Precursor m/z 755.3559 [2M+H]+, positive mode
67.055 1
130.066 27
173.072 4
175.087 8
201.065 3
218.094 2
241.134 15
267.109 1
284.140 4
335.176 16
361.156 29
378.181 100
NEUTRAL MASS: 377.1739
FORMULA: C22H23N3O3
FRAGMENTS: 378.181 C22H24N3O3+, 361.156 C22H21N2O3+, 335.176 C21H23N2O2+, 284.140 C16H18N3O2+, 241.134 C15H17N2O+, 175.087 C10H11N2O+, 173.072 C10H9N2O+, 130.066 C9H8N+
DIAGNOSTIC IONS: 130.066 = indolylmethyl (quinolinium)
GROUPS: amide, benzene ring, indole
SMILES: NC(=O)c1cn(CC(=O)NC2CC(COc3ccccc3)C2)c2ccccc12
NAME: 1-({[(1s,3s)-3-(phenoxymethyl)cyclobutyl]carbamoyl}methyl)-1H-indole-3-carboxamide
INSTRUMENT: Bruker timsTOF Pro 2
COLLISION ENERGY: 20/40/60 eV combined
CCS: 271.2
